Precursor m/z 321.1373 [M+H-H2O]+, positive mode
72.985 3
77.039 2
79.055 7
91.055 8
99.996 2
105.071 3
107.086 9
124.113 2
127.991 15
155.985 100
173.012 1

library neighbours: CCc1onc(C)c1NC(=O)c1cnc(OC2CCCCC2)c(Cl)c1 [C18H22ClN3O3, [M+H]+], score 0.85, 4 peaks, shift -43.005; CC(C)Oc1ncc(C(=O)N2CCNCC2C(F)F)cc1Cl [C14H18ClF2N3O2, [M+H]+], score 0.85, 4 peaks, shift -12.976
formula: C17H23ClN2O3
precursor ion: C17H22ClN2O2+
smiles: CC(C)Oc1ncc(C(=O)NCC2(C3(O)CCC3)CC2)cc1Cl
instrument: Bruker timsTOF Pro 2
collision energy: 40 eV
ccs: 182.2
